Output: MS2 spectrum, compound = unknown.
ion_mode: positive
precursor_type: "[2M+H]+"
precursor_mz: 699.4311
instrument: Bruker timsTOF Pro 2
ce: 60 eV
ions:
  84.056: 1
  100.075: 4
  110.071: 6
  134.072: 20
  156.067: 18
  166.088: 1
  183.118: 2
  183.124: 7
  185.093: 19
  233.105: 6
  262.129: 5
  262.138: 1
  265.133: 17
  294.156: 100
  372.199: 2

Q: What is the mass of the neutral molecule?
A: 349.2114
Q: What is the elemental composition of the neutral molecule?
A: C17H27N5O3
Q: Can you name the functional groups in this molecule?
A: amide, lactam, methoxy, pyrrolidine
Q: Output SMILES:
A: COC1CC(c2nc(C)n[nH]2)N(C(=O)C2CC(=O)N(C(C)(C)C)C2)C1
